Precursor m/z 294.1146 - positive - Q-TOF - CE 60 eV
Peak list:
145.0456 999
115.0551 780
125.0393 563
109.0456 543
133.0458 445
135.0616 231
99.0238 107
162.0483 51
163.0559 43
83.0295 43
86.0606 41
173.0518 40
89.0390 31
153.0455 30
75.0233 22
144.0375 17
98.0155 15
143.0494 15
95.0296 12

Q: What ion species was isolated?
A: [M+H]+
Q: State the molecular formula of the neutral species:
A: C15H16FNO4
Q: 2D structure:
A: O=C(O)C1CN(C(=O)C2CC2c2ccc(F)cc2)CCO1
